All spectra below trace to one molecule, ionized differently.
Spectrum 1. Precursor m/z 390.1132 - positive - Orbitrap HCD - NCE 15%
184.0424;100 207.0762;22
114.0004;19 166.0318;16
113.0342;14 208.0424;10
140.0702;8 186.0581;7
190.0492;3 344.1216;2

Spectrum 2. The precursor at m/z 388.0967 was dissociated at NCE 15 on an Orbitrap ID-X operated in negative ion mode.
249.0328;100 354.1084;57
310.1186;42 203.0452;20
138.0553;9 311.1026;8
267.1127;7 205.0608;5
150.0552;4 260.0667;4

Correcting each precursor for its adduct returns 389.1059 from 390.1132 as [M+H]+; 389.1040 from 388.0967 as [M-H]-.
formula: C18H19N3O5S
fragments: from the [M+H]+ precursor, 207.0762 C10H11N2O3+, 184.0424 C8H10NO2S+, 166.0318 C8H8NOS+, 114.0004 C4H4NOS+, 113.0342 C4H5N2O2+
smiles: N(C(=O)C(N)c1ccc(O)cc1)C1C(=O)N2C(C(=O)O)=C(C=CC)CSC12
name: Cefprozil
